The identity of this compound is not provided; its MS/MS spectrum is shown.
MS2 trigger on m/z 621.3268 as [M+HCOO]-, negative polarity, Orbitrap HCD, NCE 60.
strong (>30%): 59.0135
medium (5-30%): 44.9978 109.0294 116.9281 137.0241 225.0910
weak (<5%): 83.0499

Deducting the [M+HCOO]- adduct from the precursor gives 621.3268 - 44.9982 = 576.3286 Da.
Of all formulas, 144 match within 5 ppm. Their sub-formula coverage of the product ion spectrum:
C28H48Cl2F2N6 +0.1 ppm, 97%
C29H45F5N4S +0.2 ppm, 97%
C29H40N10O3 +0.2 ppm, 97%
C32H48O9 -2.1 ppm, 97%
Tie-break: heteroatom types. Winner C32H48O9 (-2.1 ppm, RDBE 9); runner-up C29H40N10O3 needs more element kinds.
What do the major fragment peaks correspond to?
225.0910 C15H13O2-, loss of C18H36O9
137.0241 C7H5O3-, loss of C26H44O8
109.0294 C6H5O2-, loss of C27H44O9
83.0499 C5H7O-, loss of C28H42O10
59.0135 C2H3O2-, loss of C31H46O9; acetate or sugar cross-ring ion
44.9978 CHO2-, loss of C32H48O9
Putative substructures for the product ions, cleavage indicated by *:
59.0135 *OC(C)=O
Match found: C32H48O9 / COC1CC(OC2CCC3(C)C(CCC4C3CCC3(C)C(C5=CC(=O)OC5)C(OC(C)=O)CC43O)C2)OC(C)C1O
Anyone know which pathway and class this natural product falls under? Terpenoids > Steroids
